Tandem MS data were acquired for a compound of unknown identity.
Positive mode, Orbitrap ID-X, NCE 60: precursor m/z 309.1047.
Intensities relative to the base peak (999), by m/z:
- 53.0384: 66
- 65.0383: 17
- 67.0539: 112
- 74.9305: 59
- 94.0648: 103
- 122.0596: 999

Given [M+H]+, one obtains M = 309.1047 - 1.0073 = 308.0974 Da.
Candidates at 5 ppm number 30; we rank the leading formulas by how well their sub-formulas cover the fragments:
C15H14F2N2O3 +0.6 ppm, 96%
C10H20N4O3S2 -0.8 ppm, 96%
C9H16N4O8 +2.0 ppm, 96%
C10H12N8O4 -2.4 ppm, 96%
Fragment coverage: C15H14F2N2O3 equals C9H16N4O8. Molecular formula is C15H14F2N2O3 (+0.6 ppm, RDBE 9).
Breaking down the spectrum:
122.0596 C7H8NO+, loss of C8H7F2NO2
94.0648 C6H8N+, loss of C9H7F2NO3
Interpreted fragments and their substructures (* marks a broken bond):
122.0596 *C(=O)c1cc(C)[nH]c1C
94.0648 *c1cc(C)[nH]c1C
Record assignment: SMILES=Cc1cc(C(=O)NC(C(=O)O)c2cc(F)ccc2F)c(C)[nH]1; formula=C15H14F2N2O3
Spatial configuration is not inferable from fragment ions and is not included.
